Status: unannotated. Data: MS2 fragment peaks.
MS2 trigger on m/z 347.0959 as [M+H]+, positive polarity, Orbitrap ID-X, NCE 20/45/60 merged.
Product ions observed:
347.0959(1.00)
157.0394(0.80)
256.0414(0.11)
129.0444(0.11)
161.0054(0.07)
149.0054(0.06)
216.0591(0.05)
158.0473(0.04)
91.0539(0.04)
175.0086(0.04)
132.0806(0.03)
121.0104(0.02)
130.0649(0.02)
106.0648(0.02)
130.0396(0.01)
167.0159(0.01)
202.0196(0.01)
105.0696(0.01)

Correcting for [M+H]+, the parent compound comes out at 347.0959 - 1.0073 = 346.0886 Da.
49 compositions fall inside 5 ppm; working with C19H14N4OS (-0.6 ppm; RDBE 15).
MS2 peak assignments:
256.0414 C12H8N4OS+, loss of C7H7
91.0539 C7H7+, loss of C12H8N4OS; benzyl/tropylium
Substructure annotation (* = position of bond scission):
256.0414 *Cc1nnc2sc(-c3cc4ccccc4o3)nn12
91.0539 *Cc1ccccc1
Formula C19H14N4OS - structure c1ccc(CCc2nnc3sc(-c4cc5ccccc5o4)nn23)cc1.
